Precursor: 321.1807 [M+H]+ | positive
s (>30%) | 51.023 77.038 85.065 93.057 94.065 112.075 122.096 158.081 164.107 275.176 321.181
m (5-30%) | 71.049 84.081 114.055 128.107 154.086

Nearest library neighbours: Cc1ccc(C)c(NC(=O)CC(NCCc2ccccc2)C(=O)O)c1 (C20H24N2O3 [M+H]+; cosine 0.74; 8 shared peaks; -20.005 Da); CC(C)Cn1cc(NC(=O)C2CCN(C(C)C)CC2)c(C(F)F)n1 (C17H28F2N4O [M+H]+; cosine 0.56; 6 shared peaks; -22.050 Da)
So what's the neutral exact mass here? 320.1736
Molecular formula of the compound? C17H24N2O4
Main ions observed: 158.081 C7H12NO3+, 122.096 C8H12N+, 94.065 C6H8N+
Which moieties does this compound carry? carboxylic acid, amide, secondary amine, benzene ring
Structural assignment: CCc1ccccc1NC(=O)CC(NCC1CCCO1)C(=O)O
Which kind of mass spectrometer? Orbitrap ID-X, MSn scans merged into one pseudo-MS2
CE: merged NCE 20/30/40/60
